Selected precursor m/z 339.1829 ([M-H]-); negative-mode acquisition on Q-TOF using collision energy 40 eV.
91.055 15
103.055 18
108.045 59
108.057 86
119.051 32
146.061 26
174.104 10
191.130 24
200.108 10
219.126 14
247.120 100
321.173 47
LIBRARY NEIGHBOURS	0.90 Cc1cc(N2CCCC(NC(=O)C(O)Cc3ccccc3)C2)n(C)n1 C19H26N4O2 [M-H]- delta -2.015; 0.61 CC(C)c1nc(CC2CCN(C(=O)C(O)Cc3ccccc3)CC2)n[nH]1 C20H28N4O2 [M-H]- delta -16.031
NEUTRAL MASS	340.1899
FORMULA	C19H24N4O2
FRAGMENTS	321.173 C19H21N4O-; 247.120 C12H15N4O2-; 119.051 C8H7O-; 108.057 C5H6N3-; 108.045 C6H6NO-
NEUTRAL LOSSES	H2O (water) to 321.173, C7H8 (toluene) to 247.120
GROUPS	amide, alcohol, benzene ring, piperidine
SMILES	C1CCN(c2ccc(C)nn2)CC1NC(=O)C(O)Cc1ccccc1
